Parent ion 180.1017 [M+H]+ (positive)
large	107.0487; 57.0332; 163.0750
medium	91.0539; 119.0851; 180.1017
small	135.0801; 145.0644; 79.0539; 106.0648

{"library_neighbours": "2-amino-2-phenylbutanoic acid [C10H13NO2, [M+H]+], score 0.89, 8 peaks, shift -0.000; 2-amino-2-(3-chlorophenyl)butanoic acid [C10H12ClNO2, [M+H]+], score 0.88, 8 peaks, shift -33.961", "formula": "C10H13NO2", "fragments": "163.0750 C10H11O2+; 135.0801 C9H11O+; 119.0851 C9H11+; 91.0539 C7H7+; 57.0332 C3H5O+", "smiles": "CC(C(=O)O)C(N)c1ccccc1", "instrument": "Orbitrap ID-X", "collision_energy": "NCE 15"}
